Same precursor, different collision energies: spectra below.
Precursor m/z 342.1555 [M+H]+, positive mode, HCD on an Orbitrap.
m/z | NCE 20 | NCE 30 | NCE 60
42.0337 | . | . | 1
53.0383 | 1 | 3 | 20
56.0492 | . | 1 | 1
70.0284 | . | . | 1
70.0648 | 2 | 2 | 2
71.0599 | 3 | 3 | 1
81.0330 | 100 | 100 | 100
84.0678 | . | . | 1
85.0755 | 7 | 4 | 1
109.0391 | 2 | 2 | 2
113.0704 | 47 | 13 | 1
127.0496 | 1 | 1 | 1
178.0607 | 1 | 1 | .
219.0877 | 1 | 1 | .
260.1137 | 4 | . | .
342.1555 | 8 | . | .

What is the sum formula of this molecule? C17H19N5O3. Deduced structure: Cn1ccc(-c2cc(C(=O)N3CCN(Cc4ccco4)CC3)no2)n1.
